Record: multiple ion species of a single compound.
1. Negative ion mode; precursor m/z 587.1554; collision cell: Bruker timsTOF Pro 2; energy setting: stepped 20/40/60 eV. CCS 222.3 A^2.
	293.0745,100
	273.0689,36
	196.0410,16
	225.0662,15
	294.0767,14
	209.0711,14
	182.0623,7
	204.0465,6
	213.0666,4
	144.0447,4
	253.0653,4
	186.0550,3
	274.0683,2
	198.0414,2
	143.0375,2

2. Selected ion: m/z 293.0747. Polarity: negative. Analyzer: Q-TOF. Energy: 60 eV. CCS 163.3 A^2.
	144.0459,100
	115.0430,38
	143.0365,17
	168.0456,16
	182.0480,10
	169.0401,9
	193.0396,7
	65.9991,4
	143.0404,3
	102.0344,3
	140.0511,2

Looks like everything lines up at 294.0813 from 587.1554 as [2M-H]-, 294.0820 from 293.0747 as [M-H]- neutral.
{"formula": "C14H12F2N2O3", "fragments": "from the [M-H]- precursor, 182.0480 C11H6N2O-, 169.0401 C10H5N2O-, 144.0459 C9H6NO-, 143.0365 C9H5NO-, 115.0430 C8H5N-", "smiles": "O=C(c1cc(=O)c2ccccc2[nH]1)N1CC(O)(C(F)F)C1", "name": "2-[3-(difluoromethyl)-3-hydroxyazetidine-1-carbonyl]-1,4-dihydroquinolin-4-one"}
